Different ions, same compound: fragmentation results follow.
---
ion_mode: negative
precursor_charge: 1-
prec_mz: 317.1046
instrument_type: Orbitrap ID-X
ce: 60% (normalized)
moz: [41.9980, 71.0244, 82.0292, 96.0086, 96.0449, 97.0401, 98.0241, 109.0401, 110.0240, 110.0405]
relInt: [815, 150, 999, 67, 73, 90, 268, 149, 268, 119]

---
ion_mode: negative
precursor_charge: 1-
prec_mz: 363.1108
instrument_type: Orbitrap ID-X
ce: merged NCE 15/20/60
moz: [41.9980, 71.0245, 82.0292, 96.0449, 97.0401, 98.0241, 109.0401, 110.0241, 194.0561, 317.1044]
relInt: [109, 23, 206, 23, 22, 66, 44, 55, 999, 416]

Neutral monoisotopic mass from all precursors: 318.1119 from 317.1046 as [M-H]-, 318.1126 from 363.1108 as [M+HCOO]-.
Question: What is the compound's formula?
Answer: C15H15FN4O3
Question: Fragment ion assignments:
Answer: from the [M-H]- precursor, 110.0240 C5H4NO2-, 98.0241 C4H4NO2-, 82.0292 C4H4NO-, 71.0244 C2H3N2O-, 41.9980 CNO-
Question: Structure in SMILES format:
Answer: Cc1noc(CNC(=O)C2CC(=O)N(c3ccc(F)cc3)C2)n1
